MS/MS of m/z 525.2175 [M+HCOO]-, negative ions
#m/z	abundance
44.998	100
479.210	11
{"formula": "C26H32N4O3S", "smiles": "COc1cc(CNC(=O)C2CCN(c3nc(C4CCC4)nc4csc(C)c34)CC2)cc(OC)c1", "name": "1-{2-CYCLOBUTYL-5-METHYLTHIENO[3,4-D]PYRIMIDIN-4-YL}-N-[(3,5-DIMETHOXYPHENYL)METHYL]PIPERIDINE-4-CARBOXAMIDE", "instrument": "Orbitrap ID-X", "collision_energy": "NCE 20"}
